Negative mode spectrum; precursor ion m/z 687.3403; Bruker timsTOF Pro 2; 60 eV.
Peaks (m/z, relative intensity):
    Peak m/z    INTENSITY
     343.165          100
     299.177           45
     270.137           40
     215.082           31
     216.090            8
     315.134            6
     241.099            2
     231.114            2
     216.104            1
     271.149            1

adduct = [2M-H]-
formula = C19H24N2O4
smiles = CCOc1cc2nccc(N3CCC(C(=O)O)CC3)c2cc1OCC
